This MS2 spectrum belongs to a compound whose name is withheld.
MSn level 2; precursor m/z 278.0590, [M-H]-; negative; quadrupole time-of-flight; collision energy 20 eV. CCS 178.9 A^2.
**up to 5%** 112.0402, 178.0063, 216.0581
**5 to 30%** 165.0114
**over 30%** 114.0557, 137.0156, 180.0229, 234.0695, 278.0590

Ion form [M-H]-; neutral M computed as 278.0590 + 1.0073 = 279.0663.
Taking C14H14ClNO3 from the 38 candidates at 10 ppm (+0.2 ppm error, RDBE 8).
Working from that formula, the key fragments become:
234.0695 C13H13ClNO-, loss of carbon dioxide (CO2)
180.0229 C9H7ClNO-, loss of C5H6O2
165.0114 C9H6ClO-, loss of C5H7NO2
137.0156 C8H6Cl-, loss of C6H7NO3
114.0557 C5H8NO2-, loss of C9H5ClO
112.0402 C5H6NO2-, loss of C9H7ClO
Observed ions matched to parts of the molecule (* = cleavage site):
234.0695 *C1CCN(C(=O)C2Cc3ccc(Cl)cc32)C1
180.0229 *N(*)C(=O)C1Cc2ccc(Cl)cc21
165.0114 *C(=O)C1Cc2ccc(Cl)cc21
137.0156 *C1Cc2ccc(Cl)cc21
Identified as 1-{4-chlorobicyclo[4.2.0]octa-1,3,5-triene-7-carbonyl}pyrrolidine-3-carboxylic acid (C14H14ClNO3); SMILES: O=C(O)C1CCN(C(=O)C2Cc3ccc(Cl)cc32)C1
